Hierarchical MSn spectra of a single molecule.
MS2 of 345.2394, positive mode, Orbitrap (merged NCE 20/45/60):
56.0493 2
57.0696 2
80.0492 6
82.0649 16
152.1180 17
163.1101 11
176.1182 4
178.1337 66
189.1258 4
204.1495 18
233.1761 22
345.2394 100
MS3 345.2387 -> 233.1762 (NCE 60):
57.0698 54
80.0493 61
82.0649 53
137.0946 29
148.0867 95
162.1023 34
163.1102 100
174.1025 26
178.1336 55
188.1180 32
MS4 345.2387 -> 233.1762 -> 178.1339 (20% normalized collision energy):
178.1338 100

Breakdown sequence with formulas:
C18H29N6O+ -(C5H8N2O)-> C13H21N4+ -(C3H5N)-> C10H16N3+
{"adduct": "[M+H]+", "formula": "C18H28N6O", "smiles": "CC(C)c1noc(CN2CCN(c3ccc(C(C)(C)C)nn3)CC2)n1"}
